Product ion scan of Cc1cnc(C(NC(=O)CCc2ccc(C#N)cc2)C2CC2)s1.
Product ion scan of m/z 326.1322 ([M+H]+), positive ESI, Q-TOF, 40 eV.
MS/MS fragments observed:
73.0106 (30), 112.0219 (87, C5H6NS+), 119.0732 (47, C8H9N+), 137.0299 (427, C7H7NS+), 150.0378 (563, C8H8NS+), 152.0535 (999, C8H10NS+), 154.0504 (63), 241.0944 (41)
CCS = 171.9
